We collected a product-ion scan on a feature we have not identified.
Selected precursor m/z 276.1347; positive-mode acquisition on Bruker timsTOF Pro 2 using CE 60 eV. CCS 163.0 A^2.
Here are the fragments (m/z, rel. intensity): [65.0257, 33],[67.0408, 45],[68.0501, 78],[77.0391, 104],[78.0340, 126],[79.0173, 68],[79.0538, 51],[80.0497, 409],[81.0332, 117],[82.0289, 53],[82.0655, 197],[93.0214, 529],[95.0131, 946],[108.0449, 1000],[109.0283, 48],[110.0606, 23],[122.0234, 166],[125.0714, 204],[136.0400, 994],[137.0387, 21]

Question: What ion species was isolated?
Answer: [M+H]+
Question: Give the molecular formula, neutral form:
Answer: C14H17N3O3
Question: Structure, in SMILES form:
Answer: COc1ccc(C(=O)N2C3CCC2CC(=O)NC3)cn1
